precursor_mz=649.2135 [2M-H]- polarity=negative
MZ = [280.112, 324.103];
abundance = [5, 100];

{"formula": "C14H19N3O4S", "smiles": "CN(C)c1ccc(S(=O)(=O)N2C3CCC2C(C(=O)O)C3)cn1", "name": "7-{[6-(dimethylamino)pyridin-3-yl]sulfonyl}-7-azabicyclo[2.2.1]heptane-2-carboxylic acid", "instrument": "Bruker timsTOF Pro 2", "collision_energy": "40 eV", "ccs": "232.9"}
